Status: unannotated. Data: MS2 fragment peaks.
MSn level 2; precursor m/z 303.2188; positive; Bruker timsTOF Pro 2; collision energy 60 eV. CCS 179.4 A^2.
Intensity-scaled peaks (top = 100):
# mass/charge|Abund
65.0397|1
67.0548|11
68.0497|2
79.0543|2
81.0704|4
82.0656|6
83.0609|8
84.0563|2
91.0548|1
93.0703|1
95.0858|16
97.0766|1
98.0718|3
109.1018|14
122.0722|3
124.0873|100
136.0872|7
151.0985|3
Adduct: [M+H]+
Neutral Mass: 302.2107
Precursor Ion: C17H27N4O+
Formula: C17H26N4O
Smiles: CN(Cc1nnc(C2CC2)n1C)C(=O)CC1CC2CCC1C2
